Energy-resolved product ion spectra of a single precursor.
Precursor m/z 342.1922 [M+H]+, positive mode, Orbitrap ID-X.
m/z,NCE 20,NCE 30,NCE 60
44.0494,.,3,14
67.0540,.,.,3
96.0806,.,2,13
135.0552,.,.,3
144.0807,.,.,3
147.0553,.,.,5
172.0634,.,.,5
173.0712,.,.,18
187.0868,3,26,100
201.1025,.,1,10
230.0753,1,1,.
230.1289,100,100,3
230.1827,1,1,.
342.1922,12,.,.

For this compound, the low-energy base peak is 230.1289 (C13H16N3O+) and the high-energy base peak is 187.0868 (C11H11N2O+).
Question: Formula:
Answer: C18H23N5O2
Question: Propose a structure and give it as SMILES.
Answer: CC(C)c1noc(CN2CCC(n3c(=O)[nH]c4ccccc43)CC2)n1
